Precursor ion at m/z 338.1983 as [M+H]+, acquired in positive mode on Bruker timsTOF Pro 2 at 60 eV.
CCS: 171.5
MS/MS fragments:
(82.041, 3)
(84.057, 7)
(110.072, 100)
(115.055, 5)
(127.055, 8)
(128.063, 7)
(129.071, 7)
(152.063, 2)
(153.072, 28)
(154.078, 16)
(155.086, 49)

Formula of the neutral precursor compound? C19H23N5O
Annotated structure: CC(NC(=O)N(C)CCc1cccc2ccccc12)c1nncn1C
